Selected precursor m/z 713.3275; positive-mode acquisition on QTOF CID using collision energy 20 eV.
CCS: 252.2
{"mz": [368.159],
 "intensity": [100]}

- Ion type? [2M+Na]+
- Composition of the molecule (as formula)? C18H23N3O4
- What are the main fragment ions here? 368.159 C18H23N3NaO4+
